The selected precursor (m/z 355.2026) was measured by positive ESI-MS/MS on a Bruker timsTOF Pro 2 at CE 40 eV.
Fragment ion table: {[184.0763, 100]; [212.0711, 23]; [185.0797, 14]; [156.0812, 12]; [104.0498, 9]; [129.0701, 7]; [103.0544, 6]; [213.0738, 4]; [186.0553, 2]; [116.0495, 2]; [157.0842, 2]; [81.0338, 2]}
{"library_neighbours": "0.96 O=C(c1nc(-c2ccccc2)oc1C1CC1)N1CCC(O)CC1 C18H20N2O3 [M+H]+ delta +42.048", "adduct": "[M+H]+", "candidate_formulas": "C21H26N2O3 (+2.8 ppm), C11H24F6N6 (-3.8 ppm), C10H26N8O6 (-6.2 ppm), C26H26O (-8.6 ppm); 44 CHNOPSFCl formulas within 10 ppm", "formula": "C21H26N2O3", "fragments": "212.0711 C13H10NO2+; 184.0763 C12H10NO+; 156.0812 C11H10N+", "groups": "amide, benzene ring, pyrrolidine", "smiles": "CC(C)COC1CCN(C(=O)c2nc(-c3ccccc3)oc2C2CC2)C1"}
